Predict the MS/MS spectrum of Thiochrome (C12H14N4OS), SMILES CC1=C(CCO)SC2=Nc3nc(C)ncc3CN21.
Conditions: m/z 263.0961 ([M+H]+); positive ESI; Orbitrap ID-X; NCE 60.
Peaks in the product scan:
major (> 30 %): 43.018, 115.021, 147.079, 173.082, 191.051, 199.098, 231.070, 232.078
moderate (5–30 %): 146.071, 149.082, 158.071, 178.031, 190.043, 195.059, 200.106, 217.055, 222.070, 233.086, 245.086, 263.096
